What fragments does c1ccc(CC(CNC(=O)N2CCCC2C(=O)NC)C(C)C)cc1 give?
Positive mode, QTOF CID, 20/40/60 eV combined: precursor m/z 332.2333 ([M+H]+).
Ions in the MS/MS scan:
(70.065 999)|(91.054 29)|(129.103 879)|(273.197 149)|(301.192 87)|(332.234 21)
CCS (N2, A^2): 181.1
